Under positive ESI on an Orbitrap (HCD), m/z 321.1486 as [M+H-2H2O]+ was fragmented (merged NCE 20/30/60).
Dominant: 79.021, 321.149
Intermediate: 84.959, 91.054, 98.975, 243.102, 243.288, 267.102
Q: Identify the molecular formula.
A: C21H24O5
Q: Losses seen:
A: C6H6 (benzene) to 243.102
Q: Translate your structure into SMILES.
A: COc1cc(CCc2ccccc2)c(C(=O)O)c2c1CC(C(C)(C)O)O2
